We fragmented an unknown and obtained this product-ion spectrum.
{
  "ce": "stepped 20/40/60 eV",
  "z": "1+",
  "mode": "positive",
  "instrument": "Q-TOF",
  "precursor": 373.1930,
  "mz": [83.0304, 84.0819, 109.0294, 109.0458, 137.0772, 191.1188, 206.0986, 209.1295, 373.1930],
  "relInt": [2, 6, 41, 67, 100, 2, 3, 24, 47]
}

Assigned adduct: [M+H]+. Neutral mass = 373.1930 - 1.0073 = 372.1857 Da.
We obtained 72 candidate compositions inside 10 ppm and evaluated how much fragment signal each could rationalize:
C14H25FN8OS +0.3 ppm, 100%
C18H26F2N2O4 -0.9 ppm, 99%
C21H25FN2O3 +2.2 ppm, 100%
C21H28N2O2S -3.8 ppm, 99%
C15H26FN6O2P +4.9 ppm, 100%
Tied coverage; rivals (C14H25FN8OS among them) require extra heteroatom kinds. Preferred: C21H25FN2O3, +2.2 ppm, RDBE 10.
Identify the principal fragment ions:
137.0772 C9H10F+, loss of C12H16N2O3
109.0458 C7H6F+, loss of C14H20N2O3; fluorobenzyl
84.0819 C5H10N+, loss of C16H16FNO3; tetrahydropyridinium (piperidine type)
Possible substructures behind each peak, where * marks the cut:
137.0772 *C(C)(C)c1cccc(F)c1
84.0819 *C1CCN(*)CC1
Which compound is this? N-{1-[2-(3-fluorophenyl)-2-methylpropanoyl]piperidin-4-yl}-2-methylfuran-3-carboxamide, C21H25FN2O3, SMILES Cc1occc1C(=O)NC1CCN(C(=O)C(C)(C)c2cccc(F)c2)CC1.
